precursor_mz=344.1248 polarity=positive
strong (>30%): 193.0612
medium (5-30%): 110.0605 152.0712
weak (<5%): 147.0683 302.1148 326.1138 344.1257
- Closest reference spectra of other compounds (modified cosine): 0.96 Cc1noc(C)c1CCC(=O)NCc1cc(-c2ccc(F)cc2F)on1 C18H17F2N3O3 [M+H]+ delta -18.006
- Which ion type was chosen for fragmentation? [M+H]+
- Which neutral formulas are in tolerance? C17H17N3O5 (+2.0 ppm), C13H24F2NO3PS (-2.1 ppm), C10H20ClF2N7S (+5.2 ppm), C9H20Cl2FN9 (-8.0 ppm), C22H17NO3 (-9.7 ppm); 70 CHNOPSFCl formulas within 10 ppm
- Elemental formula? C17H17N3O5
- Annotate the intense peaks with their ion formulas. 193.0612 C9H9N2O3+, 152.0712 C8H10NO2+, 110.0605 C6H8NO+
- Compound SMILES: CC(=O)Nc1cccc(OCCNC(=O)c2ccc([N+](=O)[O-])cc2)c1
- Which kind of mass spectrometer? Bruker timsTOF Pro 2
- Collision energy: 20 eV
- CCS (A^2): 174.1
